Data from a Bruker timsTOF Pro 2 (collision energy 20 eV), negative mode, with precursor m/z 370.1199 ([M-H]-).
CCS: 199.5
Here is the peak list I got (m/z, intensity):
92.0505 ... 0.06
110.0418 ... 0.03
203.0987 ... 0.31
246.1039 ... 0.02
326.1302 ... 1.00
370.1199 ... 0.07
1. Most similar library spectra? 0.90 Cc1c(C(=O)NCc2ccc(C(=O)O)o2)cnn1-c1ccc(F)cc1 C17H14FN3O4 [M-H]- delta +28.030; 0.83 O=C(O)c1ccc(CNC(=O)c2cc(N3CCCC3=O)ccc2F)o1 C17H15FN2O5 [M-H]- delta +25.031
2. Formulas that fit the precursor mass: C13H27FN3O2PS2 (+1.5 ppm), C19H18FN3O4 (-2.6 ppm), C17H17F4N3O2 (+4.0 ppm), C16H28Cl2FNOS (+5.1 ppm), C13H25NO9S (+5.9 ppm); 95 CHNOPSFCl formulas within 10 ppm
3. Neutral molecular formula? C19H18FN3O4
4. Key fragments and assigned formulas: 326.1302 C18H17FN3O2-, 203.0987 C12H12FN2-, 92.0505 C6H6N-
5. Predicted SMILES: n1cc(C(=O)NCc2ccc(C(=O)O)o2)c(C(C)C)n1-c1ccc(F)cc1
